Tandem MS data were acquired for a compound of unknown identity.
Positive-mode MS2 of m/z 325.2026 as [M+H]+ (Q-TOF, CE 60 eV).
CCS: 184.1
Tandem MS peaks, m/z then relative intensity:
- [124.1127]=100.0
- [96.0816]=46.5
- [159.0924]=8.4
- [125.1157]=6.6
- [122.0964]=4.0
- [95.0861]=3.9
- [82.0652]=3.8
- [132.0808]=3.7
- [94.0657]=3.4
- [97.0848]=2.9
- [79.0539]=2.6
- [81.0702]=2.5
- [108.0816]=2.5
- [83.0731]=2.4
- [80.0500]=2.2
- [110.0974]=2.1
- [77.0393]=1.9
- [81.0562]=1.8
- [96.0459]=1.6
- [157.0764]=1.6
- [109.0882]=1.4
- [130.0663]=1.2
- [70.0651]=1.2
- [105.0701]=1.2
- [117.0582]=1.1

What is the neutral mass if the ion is [M+H]+? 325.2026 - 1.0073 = 324.1953 Da.
Accurate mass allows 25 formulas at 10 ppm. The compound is C19H24N4O (+1.0 ppm, 10 rings plus double bonds).
Fragment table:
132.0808 C9H10N+, loss of C10H15N3O
124.1127 C8H14N+, loss of C11H11N3O
122.0964 C8H12N+, loss of C11H13N3O
96.0816 C6H10N+, loss of C13H15N3O
95.0861 C7H11+, loss of C12H14N4O
94.0657 C6H8N+, loss of C13H17N3O
82.0652 C5H8N+, loss of C14H17N3O
Parts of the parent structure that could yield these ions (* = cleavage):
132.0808 *c1nccc2c1CCCC2
124.1127 *C12CCCN(CCC1)C2
122.0964 *C12CCCN(CCC1)C2
Result: 1-(5-{1-azabicyclo[3.3.1]nonan-5-yl}-1,2,4-oxadiazol-3-yl)-5,6,7,8-tetrahydroisoquinoline | C19H24N4O | C1CCN2CCCC1(c1nc(-c3nccc4c3CCCC4)no1)C2
